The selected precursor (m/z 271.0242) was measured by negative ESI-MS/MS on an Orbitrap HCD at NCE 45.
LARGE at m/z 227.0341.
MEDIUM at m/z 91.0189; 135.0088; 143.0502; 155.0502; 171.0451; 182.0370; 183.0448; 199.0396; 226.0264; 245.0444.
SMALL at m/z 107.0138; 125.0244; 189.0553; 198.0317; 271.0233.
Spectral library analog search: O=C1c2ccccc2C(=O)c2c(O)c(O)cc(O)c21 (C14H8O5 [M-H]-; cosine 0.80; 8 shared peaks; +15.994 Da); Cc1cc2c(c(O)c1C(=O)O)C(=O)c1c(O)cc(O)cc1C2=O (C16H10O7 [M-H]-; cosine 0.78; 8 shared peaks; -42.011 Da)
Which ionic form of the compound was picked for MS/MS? [M-H]-
Neutral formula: C14H8O6
Class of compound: Benzopyrans / 1-benzopyrans
Resolved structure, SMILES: O=C(O)c1cc(O)c2c(=O)c3cc(O)ccc3oc2c1
